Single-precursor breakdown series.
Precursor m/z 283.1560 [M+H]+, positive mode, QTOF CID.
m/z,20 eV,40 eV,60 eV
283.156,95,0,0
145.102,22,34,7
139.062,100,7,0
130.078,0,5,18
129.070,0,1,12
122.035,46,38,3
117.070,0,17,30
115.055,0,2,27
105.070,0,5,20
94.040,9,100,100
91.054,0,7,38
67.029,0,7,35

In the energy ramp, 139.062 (C5H7N4O+) starts as the base peak and 94.040 (C4H4N3+) ends as it.
1. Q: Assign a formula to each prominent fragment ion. 145.102 C11H13+; 139.062 C5H7N4O+; 130.078 C10H10+; 129.070 C10H9+; 122.035 C5H4N3O+; 117.070 C9H9+; 115.055 C9H7+; 105.070 C8H9+
2. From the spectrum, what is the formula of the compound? C16H18N4O
3. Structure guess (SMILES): C1Cc2ccccc2CC1(C)NC(=O)c1nccnc1N
